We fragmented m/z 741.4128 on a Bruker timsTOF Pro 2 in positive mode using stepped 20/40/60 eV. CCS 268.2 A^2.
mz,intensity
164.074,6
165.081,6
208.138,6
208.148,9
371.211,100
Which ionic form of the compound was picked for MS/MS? [2M+H]+. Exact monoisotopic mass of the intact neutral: 370.2039. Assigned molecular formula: C17H30N4O3S. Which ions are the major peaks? 371.211 C17H31N4O3S+; 164.074 C6H14NO2S+. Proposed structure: C(=O)(Nc1cnn(CC(C)C)c1C(C)C)N1CCS(=O)(=O)CC(C)C1.
